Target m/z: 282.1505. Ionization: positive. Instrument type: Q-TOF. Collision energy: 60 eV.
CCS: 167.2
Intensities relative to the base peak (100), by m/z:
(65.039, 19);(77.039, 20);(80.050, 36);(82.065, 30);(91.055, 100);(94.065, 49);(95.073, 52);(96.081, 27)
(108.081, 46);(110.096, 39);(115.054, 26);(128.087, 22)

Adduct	[M+H]+
Formula	C15H20FNO3
Smiles	C(CN1CCC(CF)(C(=O)O)C1)Oc1cccc(C)c1
Name	3-(fluoromethyl)-1-[2-(3-methylphenoxy)ethyl]pyrrolidine-3-carboxylic acid
